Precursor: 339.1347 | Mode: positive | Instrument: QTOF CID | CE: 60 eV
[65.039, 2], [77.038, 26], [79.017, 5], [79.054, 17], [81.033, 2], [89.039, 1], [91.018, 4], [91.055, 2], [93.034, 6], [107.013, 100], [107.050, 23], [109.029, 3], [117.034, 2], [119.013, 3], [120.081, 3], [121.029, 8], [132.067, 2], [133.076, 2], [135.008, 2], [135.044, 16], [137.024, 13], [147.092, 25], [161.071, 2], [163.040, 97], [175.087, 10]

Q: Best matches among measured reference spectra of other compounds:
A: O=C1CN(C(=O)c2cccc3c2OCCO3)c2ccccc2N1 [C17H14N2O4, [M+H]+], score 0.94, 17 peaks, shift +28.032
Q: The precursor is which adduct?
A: [M+H]+
Q: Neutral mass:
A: 338.1267
Q: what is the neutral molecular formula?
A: C19H18N2O4
Q: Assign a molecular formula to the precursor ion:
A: C19H19N2O4+
Q: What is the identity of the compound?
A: N-(1-methyl-2-oxo-1,2,3,4-tetrahydroquinolin-6-yl)-2,3-dihydro-1,4-benzodioxine-5-carboxamide
Q: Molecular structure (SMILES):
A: CN1C(=O)CCc2cc(NC(=O)c3cccc4c3OCCO4)ccc21
